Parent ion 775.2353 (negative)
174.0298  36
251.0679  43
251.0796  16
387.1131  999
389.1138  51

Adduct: [2M-H]-
Neutral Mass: 388.1205
Formula: C18H20N4O4S
Fragments: 387.1131 C18H19N4O4S-
Instrument: Bruker timsTOF Pro 2
Collision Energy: 20/40/60 eV combined
Ccs: 258.6
